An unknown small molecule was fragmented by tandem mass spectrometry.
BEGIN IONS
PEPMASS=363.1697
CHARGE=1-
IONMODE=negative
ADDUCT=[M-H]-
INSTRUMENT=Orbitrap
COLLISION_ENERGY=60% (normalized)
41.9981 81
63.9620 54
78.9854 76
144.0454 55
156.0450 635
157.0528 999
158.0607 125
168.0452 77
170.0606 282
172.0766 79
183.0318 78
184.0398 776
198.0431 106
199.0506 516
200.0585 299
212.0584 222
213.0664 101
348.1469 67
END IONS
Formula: C22H24N2O3. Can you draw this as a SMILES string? CCOc1ccccc1CCNC(=O)C=Cc1c[nH]c2c(OC)cccc12.
